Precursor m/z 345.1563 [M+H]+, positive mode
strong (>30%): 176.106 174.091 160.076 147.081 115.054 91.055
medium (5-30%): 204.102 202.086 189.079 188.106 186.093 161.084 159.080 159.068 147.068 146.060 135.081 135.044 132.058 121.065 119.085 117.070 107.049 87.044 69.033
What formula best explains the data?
C17H20N4O4
Structure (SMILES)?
COc1ccc(C2(NC(=O)c3cn(C4COCC4O)nn3)CC2)cc1
MS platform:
Bruker timsTOF Pro 2
Which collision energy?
40 eV
CCS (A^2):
186.6
